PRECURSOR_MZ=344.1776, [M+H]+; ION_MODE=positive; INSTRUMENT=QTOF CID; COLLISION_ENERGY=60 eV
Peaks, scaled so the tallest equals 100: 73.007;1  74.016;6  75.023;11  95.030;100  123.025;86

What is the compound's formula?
C19H22FN3O2
SMILES:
CC(C)c1noc(C23CCCC2CN(C(=O)c2ccc(F)cc2)C3)n1
